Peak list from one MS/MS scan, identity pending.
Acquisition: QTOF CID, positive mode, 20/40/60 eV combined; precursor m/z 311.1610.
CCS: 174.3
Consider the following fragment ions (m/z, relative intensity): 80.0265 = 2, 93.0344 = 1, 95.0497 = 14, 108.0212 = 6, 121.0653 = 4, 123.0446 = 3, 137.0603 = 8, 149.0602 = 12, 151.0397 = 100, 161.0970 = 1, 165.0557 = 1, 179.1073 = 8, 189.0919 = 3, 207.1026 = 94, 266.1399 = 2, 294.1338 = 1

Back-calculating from [M+H]+, 311.1610 - 1.0073 yields a neutral mass of 310.1537 Da.
Within 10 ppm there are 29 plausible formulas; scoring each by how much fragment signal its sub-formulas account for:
C15H22N2O5 +2.7 ppm, 98%
C13H24F2N2O2S +3.4 ppm, 81%
C9H23N6O4P +6.1 ppm, 51%
C18H24F2S -9.5 ppm, 75%
Best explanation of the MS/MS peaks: C15H22N2O5 (+2.7 ppm, RDBE 6).
Diagnostic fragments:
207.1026 C12H15O3+, loss of C3H8N2O2
179.1073 C11H15O2+, loss of C4H8N2O3
151.0397 C8H7O3+, loss of C7H16N2O2
149.0602 C9H9O2+, loss of C6H14N2O3
137.0603 C8H9O2+, loss of C7H14N2O3
121.0653 C8H9O+, loss of C7H14N2O4
95.0497 C6H7O+, loss of C9H16N2O4
Portions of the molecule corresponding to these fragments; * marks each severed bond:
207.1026 *C(=O)c1ccc(OC)cc1OCC(C)C
179.1073 *c1ccc(OC)cc1OCC(C)C
151.0397 *Oc1cc(OC)ccc1C(*)=O
137.0603 *COc1cc(OC)ccc1*
The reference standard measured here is 2-hydroxy-3-{[4-methoxy-2-(2-methylpropoxy)phenyl]formamido}propanamide, C15H22N2O5, COc1ccc(C(=O)NCC(O)C(N)=O)c(OCC(C)C)c1.
